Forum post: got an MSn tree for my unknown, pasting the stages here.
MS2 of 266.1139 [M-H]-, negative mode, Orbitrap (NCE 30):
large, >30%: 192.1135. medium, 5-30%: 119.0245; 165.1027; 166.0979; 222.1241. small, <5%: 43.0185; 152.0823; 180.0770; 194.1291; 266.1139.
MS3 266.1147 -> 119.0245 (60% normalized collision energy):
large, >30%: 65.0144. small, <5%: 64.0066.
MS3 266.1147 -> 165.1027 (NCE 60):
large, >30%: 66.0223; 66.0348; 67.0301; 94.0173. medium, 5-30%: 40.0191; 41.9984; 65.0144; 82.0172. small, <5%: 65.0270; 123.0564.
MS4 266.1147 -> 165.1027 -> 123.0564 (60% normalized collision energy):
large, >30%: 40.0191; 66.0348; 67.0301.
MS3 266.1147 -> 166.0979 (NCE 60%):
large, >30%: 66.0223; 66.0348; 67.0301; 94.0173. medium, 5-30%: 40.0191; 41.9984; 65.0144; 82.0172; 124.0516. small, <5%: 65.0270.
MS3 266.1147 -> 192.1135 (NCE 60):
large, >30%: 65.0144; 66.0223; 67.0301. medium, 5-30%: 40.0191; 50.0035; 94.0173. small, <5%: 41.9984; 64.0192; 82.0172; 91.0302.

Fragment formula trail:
C12H16N3O4- -(C6H13NO3)-> C6H3N2O-
C12H16N3O4- -(C4H4O3)-> C8H12N3O-
C12H16N3O4- -(C2H2O3)-> C10H14N3O-
State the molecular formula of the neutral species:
C12H17N3O4
Structure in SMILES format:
C(C(=O)O)N(CCC)C(=O)c1cnc2n1CCOC2
